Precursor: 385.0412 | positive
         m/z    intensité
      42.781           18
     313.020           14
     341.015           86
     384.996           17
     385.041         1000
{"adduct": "[M+H]+", "neutral_mass": "384.0335", "formula": "C15H17IN2O2", "precursor_ion": "C15H18IN2O2+", "smiles": "O=C1C(N2CCOCC2)=CCCN1c1ccc(I)cc1", "name": "1-(4-Iodophenyl)-3-morpholino-5,6-dihydropyridin-2(1H)-one", "instrument": "Orbitrap ID-X", "collision_energy": "20% (normalized)"}
